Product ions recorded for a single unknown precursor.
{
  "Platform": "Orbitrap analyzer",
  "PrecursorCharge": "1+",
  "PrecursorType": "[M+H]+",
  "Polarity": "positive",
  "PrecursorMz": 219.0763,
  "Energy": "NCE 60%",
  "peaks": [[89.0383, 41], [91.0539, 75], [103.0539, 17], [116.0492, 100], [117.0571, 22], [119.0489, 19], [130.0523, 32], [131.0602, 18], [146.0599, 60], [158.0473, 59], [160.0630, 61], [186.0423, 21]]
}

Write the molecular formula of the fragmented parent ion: C11H11N2O3+. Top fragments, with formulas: 186.0423 C10H6N2O2+, 160.0630 C9H8N2O+, 158.0473 C9H6N2O+, 131.0602 C8H7N2+, 130.0523 C8H6N2+. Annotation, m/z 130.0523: C8H6N2+. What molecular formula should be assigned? C11H10N2O3. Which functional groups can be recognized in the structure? carboxylic acid, benzene ring. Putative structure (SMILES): Cn1nc(CC(=O)O)c2ccccc2c1=O.
